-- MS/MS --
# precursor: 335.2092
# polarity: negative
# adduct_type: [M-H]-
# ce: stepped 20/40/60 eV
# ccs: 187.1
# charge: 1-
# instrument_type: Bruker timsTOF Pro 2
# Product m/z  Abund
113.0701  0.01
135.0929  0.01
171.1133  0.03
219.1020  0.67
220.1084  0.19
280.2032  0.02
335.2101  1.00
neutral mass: 336.2161
formula: C17H28N4O3
smiles: COCCN1CCCN(C(=O)NCC2CCC(C#N)CC2)CC1=O
